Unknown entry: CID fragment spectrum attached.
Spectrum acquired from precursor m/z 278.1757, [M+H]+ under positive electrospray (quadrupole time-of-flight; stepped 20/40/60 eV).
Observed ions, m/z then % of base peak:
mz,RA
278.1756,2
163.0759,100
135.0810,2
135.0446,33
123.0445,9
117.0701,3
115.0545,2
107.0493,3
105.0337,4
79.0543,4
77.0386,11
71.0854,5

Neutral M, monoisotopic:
277.1678
Formula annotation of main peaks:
163.0759 C10H11O2+, 135.0446 C8H7O2+, 123.0445 C7H7O2+, 117.0701 C9H9+, 105.0337 C7H5O+, 79.0543 C6H7+, 77.0386 C6H5+, 71.0854 C5H11+
Lost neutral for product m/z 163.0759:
C6H13NO
List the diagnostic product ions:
107.0493 = hydroxybenzyl; 77.0386 = phenyl
Formula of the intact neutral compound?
C16H23NO3
Can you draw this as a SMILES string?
CCC(C)(C)C(=O)NCc1ccc2c(c1)OCCCO2
